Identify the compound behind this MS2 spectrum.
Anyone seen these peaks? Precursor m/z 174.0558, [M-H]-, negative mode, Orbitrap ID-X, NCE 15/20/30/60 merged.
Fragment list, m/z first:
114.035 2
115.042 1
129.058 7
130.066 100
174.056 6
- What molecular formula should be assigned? C10H9NO2
- Deduced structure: Cc1cccc2cc(C(=O)O)[nH]c12
